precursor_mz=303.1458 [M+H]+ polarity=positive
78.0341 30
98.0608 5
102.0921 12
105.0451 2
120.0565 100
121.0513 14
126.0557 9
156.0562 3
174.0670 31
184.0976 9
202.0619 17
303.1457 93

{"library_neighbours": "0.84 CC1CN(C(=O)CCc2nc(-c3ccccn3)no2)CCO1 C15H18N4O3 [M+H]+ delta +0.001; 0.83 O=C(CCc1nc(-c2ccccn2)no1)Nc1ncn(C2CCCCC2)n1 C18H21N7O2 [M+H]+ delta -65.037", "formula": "C15H18N4O3", "fragments": "174.0670 C9H8N3O+; 120.0565 C6H6N3+; 78.0341 C5H4N+", "smiles": "CC1COCCN1C(=O)CCc1nc(-c2ccccn2)no1", "instrument": "Bruker timsTOF Pro 2", "collision_energy": "20/40/60 eV combined", "ccs": "164.2"}
